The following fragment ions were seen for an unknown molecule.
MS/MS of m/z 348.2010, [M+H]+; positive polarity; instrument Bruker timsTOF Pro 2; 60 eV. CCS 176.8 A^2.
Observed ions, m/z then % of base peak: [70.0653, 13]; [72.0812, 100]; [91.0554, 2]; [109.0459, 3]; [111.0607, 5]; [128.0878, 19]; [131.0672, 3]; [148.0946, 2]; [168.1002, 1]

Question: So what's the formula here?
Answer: C15H24F3N5O
Question: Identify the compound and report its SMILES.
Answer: CN(C)CCn1ccc(NC(=O)N2CCC(C(F)(F)F)C2(C)C)n1
